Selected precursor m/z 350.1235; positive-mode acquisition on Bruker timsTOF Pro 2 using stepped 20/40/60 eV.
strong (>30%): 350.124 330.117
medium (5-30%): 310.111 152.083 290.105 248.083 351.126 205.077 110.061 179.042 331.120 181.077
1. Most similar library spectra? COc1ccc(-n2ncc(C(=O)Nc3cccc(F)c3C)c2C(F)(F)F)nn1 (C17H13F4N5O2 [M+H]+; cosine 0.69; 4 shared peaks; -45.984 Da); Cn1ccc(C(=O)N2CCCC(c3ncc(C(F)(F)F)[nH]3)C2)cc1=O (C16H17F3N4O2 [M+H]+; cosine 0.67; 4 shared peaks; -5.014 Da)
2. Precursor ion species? [M+H]+
3. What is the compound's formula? C16H14F3N5O
4. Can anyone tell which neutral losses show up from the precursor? FH (hydrogen fluoride) to 330.117
5. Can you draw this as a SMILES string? N#Cc1ccc(C(F)(F)F)c(N2CCC(c3cc(O)nc(N)n3)C2)c1
